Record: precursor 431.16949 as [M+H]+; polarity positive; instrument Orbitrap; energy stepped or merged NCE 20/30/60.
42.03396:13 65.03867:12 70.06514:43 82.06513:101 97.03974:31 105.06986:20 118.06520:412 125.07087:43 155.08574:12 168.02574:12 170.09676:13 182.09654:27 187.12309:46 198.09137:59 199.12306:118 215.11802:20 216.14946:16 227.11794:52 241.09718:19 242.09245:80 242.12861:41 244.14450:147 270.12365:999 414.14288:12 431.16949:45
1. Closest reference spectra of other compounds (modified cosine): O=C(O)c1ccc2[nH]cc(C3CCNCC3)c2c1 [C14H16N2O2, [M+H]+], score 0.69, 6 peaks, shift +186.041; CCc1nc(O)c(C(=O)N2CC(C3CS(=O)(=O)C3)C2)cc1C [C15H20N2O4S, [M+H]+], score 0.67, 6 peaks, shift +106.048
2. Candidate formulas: C15H30N2O10S (+0.2 ppm), C18H27ClN4O6 (+0.7 ppm), C22H21F3N4O2 (+1.3 ppm); 95 CHNOPSFCl formulas within 5 ppm
3. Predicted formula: C22H21F3N4O2
4. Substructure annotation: lactam, urea, benzene ring, piperidine, trifluoromethyl
5. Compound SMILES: Cc1cccc(C2=NC3(CCN(C(=O)Nc4ccccc4C(F)(F)F)CC3)NC2=O)c1
